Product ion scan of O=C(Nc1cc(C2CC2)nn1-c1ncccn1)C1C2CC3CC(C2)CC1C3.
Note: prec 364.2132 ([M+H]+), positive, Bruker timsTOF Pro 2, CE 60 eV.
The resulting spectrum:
strong (>30%): 202.1097 135.1178 93.0704
medium (5-30%): 185.0832 161.0731 158.0724 107.0865 96.0564 91.0547 81.0706 79.0548 77.0392
weak (<5%): 174.0789 145.0519 121.0522 108.0563 107.0607 95.0484 80.0496 79.0296
Collision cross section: 193.5
